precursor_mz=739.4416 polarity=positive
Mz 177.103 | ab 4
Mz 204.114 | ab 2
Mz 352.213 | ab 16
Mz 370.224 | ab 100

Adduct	[2M+H]+
Formula	C20H27N5O2
Fragments	370.224 C20H28N5O2+; 352.213 C20H26N5O+; 177.103 C10H13N2O+
Rdbe	10
Smiles	CC1Cc2c(nn(C)c2C(=O)N2CCc3c(ncn3C3CCC3)C2)C(C)O1
Instrument	Bruker timsTOF Pro 2
Collision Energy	stepped 20/40/60 eV
Ccs	268.1
